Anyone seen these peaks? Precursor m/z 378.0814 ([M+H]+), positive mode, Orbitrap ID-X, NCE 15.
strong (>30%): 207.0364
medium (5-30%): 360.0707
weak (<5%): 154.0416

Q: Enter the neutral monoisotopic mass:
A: 377.0743
Q: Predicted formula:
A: C18H14ClF2N3O2
Q: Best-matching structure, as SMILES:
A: O=C(NCC(O)c1cccc(Cl)c1)c1cn[nH]c1-c1c(F)cccc1F
